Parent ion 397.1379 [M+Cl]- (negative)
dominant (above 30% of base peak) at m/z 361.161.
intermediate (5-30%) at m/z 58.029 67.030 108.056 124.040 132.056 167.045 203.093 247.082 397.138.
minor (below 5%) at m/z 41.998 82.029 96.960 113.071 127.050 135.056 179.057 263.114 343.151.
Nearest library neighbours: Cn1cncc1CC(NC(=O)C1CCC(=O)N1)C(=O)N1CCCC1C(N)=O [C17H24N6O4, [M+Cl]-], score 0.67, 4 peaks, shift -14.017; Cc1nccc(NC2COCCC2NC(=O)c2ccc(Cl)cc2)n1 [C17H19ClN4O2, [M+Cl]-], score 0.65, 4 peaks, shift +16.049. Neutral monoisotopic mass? 362.1703. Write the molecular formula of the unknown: C16H22N6O4. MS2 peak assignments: 361.161 C16H21N6O4-, 247.082 C11H11N4O3-, 203.093 C10H11N4O-. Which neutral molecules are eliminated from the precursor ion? ClH (hydrogen chloride) to 361.161. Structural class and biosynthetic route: Amino acids and Peptides > Small peptides > Tripeptides. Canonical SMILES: NC(=O)C1CCCN1C(=O)C(Cc1cnc[nH]1)NC(=O)C1CCC(=O)N1. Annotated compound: protirelin. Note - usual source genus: Homo. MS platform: Orbitrap ID-X. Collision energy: stepped or merged NCE 15/20/60.
